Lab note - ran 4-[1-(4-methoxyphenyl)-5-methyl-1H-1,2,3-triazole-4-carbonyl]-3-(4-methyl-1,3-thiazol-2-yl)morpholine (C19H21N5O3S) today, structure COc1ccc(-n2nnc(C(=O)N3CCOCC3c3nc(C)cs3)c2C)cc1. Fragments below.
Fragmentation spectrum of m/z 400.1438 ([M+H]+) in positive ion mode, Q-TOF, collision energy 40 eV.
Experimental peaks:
| m/z | rel. int. |
|---|---|
| 188.0713 | 100 |
| 160.0763 | 36 |
| 173.0480 | 25 |
| 148.0762 | 21 |
| 216.0886 | 17 |
| 145.0528 | 10 |
| 287.0857 | 10 |
| 190.0869 | 9 |
| 259.1193 | 9 |
| 187.0873 | 9 |
| 231.1134 | 8 |
| 142.0327 | 7 |
CCS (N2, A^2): 196.8
